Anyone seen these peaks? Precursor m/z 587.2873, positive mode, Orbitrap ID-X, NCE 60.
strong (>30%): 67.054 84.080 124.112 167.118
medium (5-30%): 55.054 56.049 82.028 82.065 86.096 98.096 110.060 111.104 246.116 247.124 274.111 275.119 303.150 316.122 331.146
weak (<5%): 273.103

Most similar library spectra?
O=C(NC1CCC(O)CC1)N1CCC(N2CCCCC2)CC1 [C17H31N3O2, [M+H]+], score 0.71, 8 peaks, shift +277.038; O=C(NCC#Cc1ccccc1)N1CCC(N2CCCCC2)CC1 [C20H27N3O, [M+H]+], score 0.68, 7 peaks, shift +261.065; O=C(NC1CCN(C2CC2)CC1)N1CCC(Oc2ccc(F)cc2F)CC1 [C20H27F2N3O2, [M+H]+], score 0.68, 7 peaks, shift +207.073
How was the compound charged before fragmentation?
[M+H]+
Write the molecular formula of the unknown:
C33H38N4O6
Substructures:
lactone, alcohol, tertiary amine, carbamate, benzene ring, pyridine, piperidine
What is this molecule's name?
irinotecan
Inferred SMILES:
CCc1c2c(nc3ccc(OC(=O)N4CCC(N5CCCCC5)CC4)cc13)-c1cc3c(c(=O)n1C2)COC(=O)C3(O)CC
